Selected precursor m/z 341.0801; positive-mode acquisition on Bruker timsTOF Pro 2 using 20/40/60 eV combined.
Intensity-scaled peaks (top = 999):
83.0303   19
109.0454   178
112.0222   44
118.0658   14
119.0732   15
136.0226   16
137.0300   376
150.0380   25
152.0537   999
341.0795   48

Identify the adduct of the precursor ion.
[M+H]+
Top-ranked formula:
C15H17FN2O2S2
Any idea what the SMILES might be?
C(c1ccccc1F)S(=O)(=O)NC1(c2nc(C)cs2)CCC1
